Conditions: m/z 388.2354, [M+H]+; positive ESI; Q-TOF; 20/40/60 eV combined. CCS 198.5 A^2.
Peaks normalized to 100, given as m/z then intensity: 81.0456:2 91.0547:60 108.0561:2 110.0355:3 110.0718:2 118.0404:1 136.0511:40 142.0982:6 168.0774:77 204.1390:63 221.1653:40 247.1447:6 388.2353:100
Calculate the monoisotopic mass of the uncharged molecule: 387.2270. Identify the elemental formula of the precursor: C20H30N5O3+. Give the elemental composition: C20H29N5O3. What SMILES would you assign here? COCCn1ccc(NC(=O)NC2CN(Cc3ccccc3)CCC2CO)n1.
